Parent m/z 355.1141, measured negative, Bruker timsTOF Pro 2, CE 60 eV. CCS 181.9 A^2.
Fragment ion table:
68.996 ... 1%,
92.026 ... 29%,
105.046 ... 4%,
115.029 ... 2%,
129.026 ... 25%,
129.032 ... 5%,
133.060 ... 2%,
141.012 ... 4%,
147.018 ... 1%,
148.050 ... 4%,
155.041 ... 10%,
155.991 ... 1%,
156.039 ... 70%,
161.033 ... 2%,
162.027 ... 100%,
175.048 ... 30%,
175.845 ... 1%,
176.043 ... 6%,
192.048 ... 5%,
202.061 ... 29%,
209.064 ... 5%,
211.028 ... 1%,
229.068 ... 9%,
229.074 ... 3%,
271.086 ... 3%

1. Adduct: [M-H]-
2. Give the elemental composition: C14H15F3N6O2
3. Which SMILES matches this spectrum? CC(=O)NC1(c2nc(C)no2)CCN(c2nccc(C(F)(F)F)n2)C1
